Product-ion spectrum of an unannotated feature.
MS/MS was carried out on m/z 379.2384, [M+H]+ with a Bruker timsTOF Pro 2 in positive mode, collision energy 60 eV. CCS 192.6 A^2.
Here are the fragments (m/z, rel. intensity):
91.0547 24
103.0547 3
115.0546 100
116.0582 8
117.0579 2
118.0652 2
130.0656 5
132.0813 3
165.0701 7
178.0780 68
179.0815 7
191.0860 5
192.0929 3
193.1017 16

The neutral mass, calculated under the [M+H]+ assumption, is 379.2384 - 1.0073 = 378.2311 Da.
Searched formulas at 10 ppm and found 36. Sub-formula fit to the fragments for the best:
C24H30N2O2 +1.0 ppm, 99%
C17H27FN8O +5.1 ppm, 83%
C20H26N8 +8.1 ppm, 93%
C19H28F2N6 -8.5 ppm, 86%
C29H30 -9.6 ppm, 88%
Taking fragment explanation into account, C24H30N2O2 ranks highest (+1.0 ppm; RDBE 11).
Major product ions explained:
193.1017 C15H13+, loss of C9H18N2O2
191.0860 C15H11+, loss of C9H20N2O2
178.0780 C14H10+, loss of C10H21N2O2
132.0813 C9H10N+, loss of C15H21NO2
130.0656 C9H8N+, loss of C15H23NO2
115.0546 C9H7+, loss of C15H24N2O2
91.0547 C7H7+, loss of C17H24N2O2; benzyl/tropylium
Which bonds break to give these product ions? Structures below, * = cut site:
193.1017 *Cc1ccccc1CC(*)c1ccccc1
191.0860 *Cc1ccccc1CC(*)c1ccccc1
178.0780 *c1ccccc1CC(*)c1ccccc1
132.0813 *C1Cc2ccccc2CN1*
Record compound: N-[2-(2-methyloxan-4-yl)ethyl]-3-phenyl-1,2,3,4-tetrahydroisoquinoline-2-carboxamide [C24H30N2O2] CC1CC(CCNC(=O)N2Cc3ccccc3CC2c2ccccc2)CCO1
